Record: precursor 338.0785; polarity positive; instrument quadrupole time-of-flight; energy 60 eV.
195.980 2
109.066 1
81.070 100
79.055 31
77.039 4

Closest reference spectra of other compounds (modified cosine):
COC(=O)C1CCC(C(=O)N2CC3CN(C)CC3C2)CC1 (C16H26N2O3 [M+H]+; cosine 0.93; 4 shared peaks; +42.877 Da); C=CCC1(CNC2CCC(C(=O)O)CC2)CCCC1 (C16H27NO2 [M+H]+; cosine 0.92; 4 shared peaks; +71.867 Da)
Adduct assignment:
[M+H]+
Mass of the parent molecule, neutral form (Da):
337.0708
What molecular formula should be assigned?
C12H14F3N3O3S
Note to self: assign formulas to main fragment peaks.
81.070 C6H9+; 79.055 C6H7+
Which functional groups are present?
ester; amide; methoxy; trifluoromethyl
Molecular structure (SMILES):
COC(=O)C1CCCC(C(=O)Nc2nnc(C(F)(F)F)s2)C1
Assigned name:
methyl 3-{[5-(trifluoromethyl)-1,3,4-thiadiazol-2-yl]carbamoyl}cyclohexane-1-carboxylate
